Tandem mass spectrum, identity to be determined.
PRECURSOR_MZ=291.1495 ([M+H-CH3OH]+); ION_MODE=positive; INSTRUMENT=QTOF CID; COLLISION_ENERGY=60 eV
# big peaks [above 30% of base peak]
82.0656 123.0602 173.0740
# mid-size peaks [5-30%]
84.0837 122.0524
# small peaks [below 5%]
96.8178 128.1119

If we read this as [M+H-CH3OH]+, the neutral should be 291.1495 + 31.0189 = 322.1684 Da.
Accurate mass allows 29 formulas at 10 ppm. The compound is C17H23FN2O3 (-2.6 ppm, 7 rings plus double bonds).
Fragment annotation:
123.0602 C8H8F+, loss of C8H12N2O2
122.0524 C8H7F+, loss of C8H13N2O2
82.0656 C5H8N+, loss of C11H12FNO2
These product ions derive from COCc1cc(CNC(=O)C2(C)CCN(C(C)=O)C2)ccc1F, molecular formula C17H23FN2O3.
